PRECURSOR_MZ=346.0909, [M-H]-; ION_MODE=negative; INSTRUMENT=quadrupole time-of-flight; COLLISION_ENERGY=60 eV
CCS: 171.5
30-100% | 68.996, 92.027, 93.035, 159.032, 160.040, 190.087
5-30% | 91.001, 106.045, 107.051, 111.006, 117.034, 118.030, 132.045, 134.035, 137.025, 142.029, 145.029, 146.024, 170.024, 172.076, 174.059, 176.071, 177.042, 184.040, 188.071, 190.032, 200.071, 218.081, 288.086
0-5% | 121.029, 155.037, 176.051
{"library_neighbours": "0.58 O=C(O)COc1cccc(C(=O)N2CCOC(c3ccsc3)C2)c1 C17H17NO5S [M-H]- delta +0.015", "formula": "C15H16F3NO5", "fragments": "190.087 C11H12NO2-; 160.040 C9H6NO2-; 68.996 CF3-", "smiles": "CC1CN(C(=O)c2cccc(OCC(=O)O)c2)CC(C(F)(F)F)O1", "name": "2-{3-[2-methyl-6-(trifluoromethyl)morpholine-4-carbonyl]phenoxy}acetic acid"}
